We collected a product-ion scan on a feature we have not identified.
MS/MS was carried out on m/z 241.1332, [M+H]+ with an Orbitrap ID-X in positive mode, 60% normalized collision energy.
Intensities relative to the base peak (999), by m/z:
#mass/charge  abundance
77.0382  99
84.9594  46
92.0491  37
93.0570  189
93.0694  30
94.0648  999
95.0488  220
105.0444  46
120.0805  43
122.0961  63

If [M+H]+ is correct, the neutral compound is 241.1332 - 1.0073 = 240.1259 Da.
Mass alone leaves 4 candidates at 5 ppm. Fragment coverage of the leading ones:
C7H20N4O3S +1.3 ppm, 0%
C15H16N2O -1.4 ppm, 97%
C7H18ClFN6 -2.6 ppm, 17%
C10H16F4N2 +4.0 ppm, 0%
C15H16N2O is favoured by the fragmentation data (-1.4 ppm; RDBE 9).
Proposed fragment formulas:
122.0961 C8H12N+, loss of C7H5NO
120.0805 C8H10N+, loss of C7H7NO
105.0444 C6H5N2+, loss of C9H12O
94.0648 C6H8N+, loss of C9H9NO
93.0570 C6H7N+, loss of C9H10NO
92.0491 C6H6N+, loss of C9H11NO
77.0382 C6H5+, loss of C9H12N2O; phenyl
Substructures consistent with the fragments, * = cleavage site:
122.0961 *Nc1ccc(CC)cc1
120.0805 *Nc1ccc(CC)cc1
94.0648 *Nc1ccccc1
93.0570 *Nc1ccccc1
Hit: INH14, C15H16N2O, CCc1ccc(NC(=O)Nc2ccccc2)cc1
Which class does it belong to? Benzenoids > Benzene and substituted derivatives > N-phenylureas
